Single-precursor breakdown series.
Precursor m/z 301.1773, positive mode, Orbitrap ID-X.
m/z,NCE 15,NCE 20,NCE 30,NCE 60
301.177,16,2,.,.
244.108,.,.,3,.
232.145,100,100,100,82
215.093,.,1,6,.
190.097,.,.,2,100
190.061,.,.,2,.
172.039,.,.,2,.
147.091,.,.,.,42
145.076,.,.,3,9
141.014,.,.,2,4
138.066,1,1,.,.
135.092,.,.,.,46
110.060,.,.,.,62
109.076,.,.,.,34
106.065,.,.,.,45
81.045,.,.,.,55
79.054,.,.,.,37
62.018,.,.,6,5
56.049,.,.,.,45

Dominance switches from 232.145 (C13H18N3O+) to 190.097 (C10H12N3O+) across the collision energy range.
Question: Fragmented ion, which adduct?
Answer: [M+H]+
Question: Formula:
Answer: C15H20N6O
Question: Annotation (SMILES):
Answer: O=C(CCCn1cncn1)N1CCn2nc(C3CC3)cc2C1
